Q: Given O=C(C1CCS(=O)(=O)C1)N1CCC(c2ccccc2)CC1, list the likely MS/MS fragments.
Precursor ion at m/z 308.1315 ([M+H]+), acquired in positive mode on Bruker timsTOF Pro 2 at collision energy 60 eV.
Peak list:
strong (>30%): 84.0812 [C5H10N+] 91.0545 [C7H7+] 115.0547 [C9H7+] 117.0709 [C9H9+] 162.1286 [C11H16N+]
medium (5-30%): 82.0645 [C5H8N+] 85.0121 101.0065 [C4H5OS+] 103.0543 [C8H7+] 105.0708 [C8H9+] 124.0769 [C7H10NO+] 129.0018 [C5H5O2S+] 129.0707 [C10H9+] 130.0778 [C10H10+] 145.1022 [C11H13+] 214.1239 [C14H16NO+]
Collision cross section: 174.7
